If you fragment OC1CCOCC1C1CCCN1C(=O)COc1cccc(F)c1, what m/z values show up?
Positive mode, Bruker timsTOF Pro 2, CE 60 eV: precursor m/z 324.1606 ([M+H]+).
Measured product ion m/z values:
STRONG (over 30%):
125.0402 [C7H6FO+], 95.0304 [C6H4F+]
MEDIUM (5 to 30%):
136.1128, 124.1123 [C8H14N+], 108.0811 [C7H10N+], 97.0461 [C6H6F+], 91.0555, 77.0399
